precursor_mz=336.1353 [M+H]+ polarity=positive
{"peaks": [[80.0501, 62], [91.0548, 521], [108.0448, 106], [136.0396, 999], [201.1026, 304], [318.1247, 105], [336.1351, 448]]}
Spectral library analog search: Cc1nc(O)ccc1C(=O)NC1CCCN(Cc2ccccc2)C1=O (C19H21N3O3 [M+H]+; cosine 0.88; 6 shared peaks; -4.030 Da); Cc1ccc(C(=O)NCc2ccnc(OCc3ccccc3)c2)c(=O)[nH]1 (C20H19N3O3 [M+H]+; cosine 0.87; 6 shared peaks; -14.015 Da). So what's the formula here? C19H17N3O3. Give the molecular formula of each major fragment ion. 318.1247 C19H16N3O2+, 201.1026 C12H13N2O+, 136.0396 C7H6NO2+, 108.0448 C6H6NO+, 91.0548 C7H7+, 80.0501 C5H6N+. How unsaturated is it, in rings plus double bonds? 13. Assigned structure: Cc1ccc(C(=O)Nc2cccn(Cc3ccccc3)c2=O)c(=O)[nH]1. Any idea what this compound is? N-(1-benzyl-2-oxo-1,2-dihydropyridin-3-yl)-6-methyl-2-oxo-1,2-dihydropyridine-3-carboxamide. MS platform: Bruker timsTOF Pro 2. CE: stepped 20/40/60 eV. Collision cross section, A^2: 180.1.
